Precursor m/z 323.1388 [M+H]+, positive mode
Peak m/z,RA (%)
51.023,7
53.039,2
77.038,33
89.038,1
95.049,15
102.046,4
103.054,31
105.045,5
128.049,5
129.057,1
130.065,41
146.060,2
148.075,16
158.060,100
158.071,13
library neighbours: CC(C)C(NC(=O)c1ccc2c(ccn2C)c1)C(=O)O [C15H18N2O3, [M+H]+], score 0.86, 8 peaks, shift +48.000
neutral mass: 322.1317
formula: C19H18N2O3
fragments: 158.060 C10H8NO+; 148.075 C9H10NO+; 130.065 C9H8N+; 103.054 C8H7+; 77.038 C6H5+
smiles: c12ccc(C(=O)NC(Cc3ccccc3)C(=O)O)cc1ccn2C
name: EiM08-36796
instrument: Orbitrap ID-X, MSn scans merged into one pseudo-MS2
collision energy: NCE 15/20/40/60 merged
